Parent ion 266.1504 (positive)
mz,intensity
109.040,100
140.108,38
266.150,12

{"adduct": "[M+H]+", "candidate_formulas": "C13H19N3O3 (+1.8 ppm), C10H20FN3O4 (-2.5 ppm), C8H20ClN7O (+5.0 ppm), C12H24ClNO3 (-5.1 ppm), C13H22ClF2N (+8.4 ppm); 10 CHNOPSFCl formulas within 10 ppm", "formula": "C13H19N3O3", "smiles": "Cn1cc(C(=O)N2CCCCC2CCC(=O)O)cn1", "instrument": "Bruker timsTOF Pro 2", "collision_energy": "20 eV", "ccs": "157.3"}
